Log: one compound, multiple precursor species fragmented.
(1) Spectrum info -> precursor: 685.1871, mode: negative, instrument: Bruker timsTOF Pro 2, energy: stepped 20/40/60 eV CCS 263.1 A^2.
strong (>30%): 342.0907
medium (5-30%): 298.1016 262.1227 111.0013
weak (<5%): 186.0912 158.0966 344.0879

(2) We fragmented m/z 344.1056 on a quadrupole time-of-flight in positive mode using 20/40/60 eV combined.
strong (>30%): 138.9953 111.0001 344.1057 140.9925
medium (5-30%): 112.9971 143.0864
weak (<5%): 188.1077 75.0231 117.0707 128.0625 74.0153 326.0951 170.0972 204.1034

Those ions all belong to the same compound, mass 343.0972 from 685.1871 as [2M-H]-, 343.0983 from 344.1056 as [M+H]+.
1. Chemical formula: C19H18ClNO3
2. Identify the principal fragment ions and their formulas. from the [M+H]+ precursor, 188.1077 C12H14NO+, 143.0864 C11H11+, 138.9953 C7H4ClO+, 111.0001 C6H4Cl+, 75.0231 C6H3+
3. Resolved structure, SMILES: O=C(O)c1ccccc1C1CCN(C(=O)c2ccc(Cl)cc2)CC1
